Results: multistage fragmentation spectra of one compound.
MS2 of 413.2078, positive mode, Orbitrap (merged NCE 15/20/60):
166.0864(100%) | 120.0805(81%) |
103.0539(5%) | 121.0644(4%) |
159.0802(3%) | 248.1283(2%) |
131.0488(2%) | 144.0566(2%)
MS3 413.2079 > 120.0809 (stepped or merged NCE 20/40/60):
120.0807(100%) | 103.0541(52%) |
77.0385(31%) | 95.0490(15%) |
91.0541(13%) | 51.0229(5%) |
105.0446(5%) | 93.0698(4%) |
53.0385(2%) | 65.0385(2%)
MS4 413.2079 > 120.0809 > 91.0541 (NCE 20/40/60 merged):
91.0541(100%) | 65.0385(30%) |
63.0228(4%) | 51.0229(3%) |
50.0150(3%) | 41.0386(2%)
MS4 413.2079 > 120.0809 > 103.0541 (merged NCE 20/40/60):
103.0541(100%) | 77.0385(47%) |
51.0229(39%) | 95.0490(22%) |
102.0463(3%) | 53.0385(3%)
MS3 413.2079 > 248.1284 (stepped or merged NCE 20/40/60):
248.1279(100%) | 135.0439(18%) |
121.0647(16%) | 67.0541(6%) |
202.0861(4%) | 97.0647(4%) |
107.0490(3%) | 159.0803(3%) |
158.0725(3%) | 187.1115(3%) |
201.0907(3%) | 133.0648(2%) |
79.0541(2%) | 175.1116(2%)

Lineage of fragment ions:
C23H29N2O5+ -(C15H19NO5)-> C8H10N+ -(CH3N)-> C7H7+
C23H29N2O5+ -(C15H19NO5)-> C8H10N+ -(H3N)-> C8H7+
C23H29N2O5+ -(C9H11NO2)-> C14H18NO3+
{"adduct": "[M+H]+", "formula": "C23H28N2O5", "smiles": "COc1ccc(C2(CNC(=O)NC(Cc3ccccc3)C(=O)O)CCOCC2)cc1"}
